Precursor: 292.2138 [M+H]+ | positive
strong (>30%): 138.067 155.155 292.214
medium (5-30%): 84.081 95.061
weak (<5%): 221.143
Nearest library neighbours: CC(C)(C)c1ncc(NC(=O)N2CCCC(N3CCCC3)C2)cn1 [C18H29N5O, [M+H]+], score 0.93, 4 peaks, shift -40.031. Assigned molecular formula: C15H25N5O. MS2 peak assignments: 155.155 C9H19N2+; 138.067 C6H8N3O+; 95.061 C5H7N2+; 84.081 C5H10N+. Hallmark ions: 84.081 = tetrahydropyridinium (piperidine type). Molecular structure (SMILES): C1CCN(C(=O)NCc2cncn2C)CC1N1CCCC1. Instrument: Bruker timsTOF Pro 2. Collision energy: 20 eV. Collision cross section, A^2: 161.2.
